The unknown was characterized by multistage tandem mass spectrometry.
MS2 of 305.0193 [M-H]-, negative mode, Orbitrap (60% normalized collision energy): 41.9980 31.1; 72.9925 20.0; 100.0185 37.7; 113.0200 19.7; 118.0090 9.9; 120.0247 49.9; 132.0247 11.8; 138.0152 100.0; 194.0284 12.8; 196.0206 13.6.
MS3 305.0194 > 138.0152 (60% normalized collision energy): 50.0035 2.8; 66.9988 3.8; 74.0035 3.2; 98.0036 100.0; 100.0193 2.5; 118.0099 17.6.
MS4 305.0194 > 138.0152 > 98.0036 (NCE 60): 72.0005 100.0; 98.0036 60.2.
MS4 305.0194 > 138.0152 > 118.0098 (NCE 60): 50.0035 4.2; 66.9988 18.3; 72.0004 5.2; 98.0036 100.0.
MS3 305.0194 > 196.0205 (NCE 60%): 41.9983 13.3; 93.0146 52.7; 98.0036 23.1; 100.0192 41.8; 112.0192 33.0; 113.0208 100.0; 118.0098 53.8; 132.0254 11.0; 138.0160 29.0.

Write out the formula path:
C14H7F2N2O2S- -(C7H5NO2S)-> C7H2F2N- -(F2H2)-> C7N-
C14H7F2N2O2S- -(C7H5NO2S)-> C7H2F2N- -(FH)-> C7HFN-
Question: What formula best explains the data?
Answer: C14H8F2N2O2S
Question: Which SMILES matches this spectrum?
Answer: O=C(Nc1cc(-c2ccsc2)no1)c1ccc(F)c(F)c1
